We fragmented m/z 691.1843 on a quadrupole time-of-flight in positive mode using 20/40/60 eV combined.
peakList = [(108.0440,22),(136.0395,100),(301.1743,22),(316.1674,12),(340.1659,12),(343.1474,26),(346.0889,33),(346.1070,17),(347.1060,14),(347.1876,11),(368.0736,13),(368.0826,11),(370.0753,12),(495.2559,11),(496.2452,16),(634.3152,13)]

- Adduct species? [2M+H]+
- Exact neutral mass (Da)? 345.0880
- Predicted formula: C17H16ClN3O3
- Assigned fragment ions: 136.0395 C7H6NO2+; 108.0440 C6H6NO+
- Any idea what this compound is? N-[1-(3-chlorophenyl)-2-oxopyrrolidin-3-yl]-2-(2-oxo-1,2-dihydropyridin-1-yl)acetamide
- What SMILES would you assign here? O=C(Cn1ccccc1=O)NC1CCN(c2cccc(Cl)c2)C1=O
